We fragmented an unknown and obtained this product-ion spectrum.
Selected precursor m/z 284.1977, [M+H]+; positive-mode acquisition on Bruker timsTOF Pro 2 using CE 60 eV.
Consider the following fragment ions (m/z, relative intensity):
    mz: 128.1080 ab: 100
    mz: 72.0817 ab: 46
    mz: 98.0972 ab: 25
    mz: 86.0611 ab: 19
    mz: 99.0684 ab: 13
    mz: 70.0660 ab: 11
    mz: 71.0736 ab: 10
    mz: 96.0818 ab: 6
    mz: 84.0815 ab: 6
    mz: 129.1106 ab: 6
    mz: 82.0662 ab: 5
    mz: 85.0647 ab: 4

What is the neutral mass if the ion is [M+H]+? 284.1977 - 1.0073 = 283.1904 Da.
9 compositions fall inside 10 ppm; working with C14H25N3O3 (+2.9 ppm; RDBE 4).
Observed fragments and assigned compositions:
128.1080 C7H14NO+, loss of C7H12N2O2
99.0684 C5H9NO+, loss of C9H17N2O2
98.0972 C6H12N+, loss of C8H14N2O3
86.0611 C4H8NO+, loss of C10H18N2O2
72.0817 C4H10N+, loss of C10H16N2O3
71.0736 C4H9N+, loss of C10H17N2O3
70.0660 C4H8N+, loss of C10H18N2O3
Rough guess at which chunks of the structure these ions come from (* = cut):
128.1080 *CN1CCOCC(C)C1
Assigned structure CC(=O)N1CCN(C(=O)CN2CCOCC(C)C2)CC1; molecular formula C14H25N3O3.
